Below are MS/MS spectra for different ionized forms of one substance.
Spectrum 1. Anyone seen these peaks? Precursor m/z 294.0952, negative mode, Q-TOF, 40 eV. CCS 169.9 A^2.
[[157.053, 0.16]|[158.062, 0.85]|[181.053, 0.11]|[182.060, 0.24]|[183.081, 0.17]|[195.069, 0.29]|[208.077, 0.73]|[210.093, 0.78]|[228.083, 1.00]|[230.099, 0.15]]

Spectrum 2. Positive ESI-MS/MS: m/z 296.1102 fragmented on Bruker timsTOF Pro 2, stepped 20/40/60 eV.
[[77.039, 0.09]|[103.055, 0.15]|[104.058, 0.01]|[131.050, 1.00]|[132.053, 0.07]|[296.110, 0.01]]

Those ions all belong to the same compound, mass 295.1025 from 294.0952 as [M-H]-, 295.1029 from 296.1102 as [M+H]+.
Which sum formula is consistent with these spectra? C15H15F2NO3
What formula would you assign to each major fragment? from the [M+H]+ precursor, 131.050 C9H7O+, 103.055 C8H7+, 77.039 C3H6FO+
SMILES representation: O=C(O)C1CCN(Cc2coc3ccccc23)CC1(F)F
